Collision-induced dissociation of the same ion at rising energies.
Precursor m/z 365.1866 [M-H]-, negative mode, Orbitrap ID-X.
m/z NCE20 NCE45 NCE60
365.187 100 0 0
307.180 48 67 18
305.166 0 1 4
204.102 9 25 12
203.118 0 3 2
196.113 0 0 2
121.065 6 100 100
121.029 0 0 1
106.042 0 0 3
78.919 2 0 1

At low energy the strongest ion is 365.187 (C22H25N2O3-), but at high energy 121.065 (C8H9O-) outgrows it.
{"fragments": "307.180 C20H23N2O-; 121.065 C8H9O-", "formula": "C22H26N2O3", "smiles": "C1CCCCN1C(=O)c1cccc(NC(=O)COc2cccc(CC)c2)c1"}
